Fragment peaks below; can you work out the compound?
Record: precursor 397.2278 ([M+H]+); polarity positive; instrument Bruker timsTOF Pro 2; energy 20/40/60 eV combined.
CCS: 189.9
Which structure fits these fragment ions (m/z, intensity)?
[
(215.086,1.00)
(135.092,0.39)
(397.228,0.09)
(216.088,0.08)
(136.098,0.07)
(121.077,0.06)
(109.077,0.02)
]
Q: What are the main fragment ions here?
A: 135.092 C8H11N2+, 121.077 C7H9N2+
Q: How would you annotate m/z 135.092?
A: C8H11N2+
Q: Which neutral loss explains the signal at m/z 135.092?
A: C11H22N2O3S
Q: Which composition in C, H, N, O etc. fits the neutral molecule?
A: C19H32N4O3S
Q: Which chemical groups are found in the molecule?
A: lactam; sulfone; tertiary amine; piperidine; pyrazole
Q: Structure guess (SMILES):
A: Cc1nn(CCS(C)(=O)=O)c(C)c1CN1CCCC(N2CCCCC2=O)C1
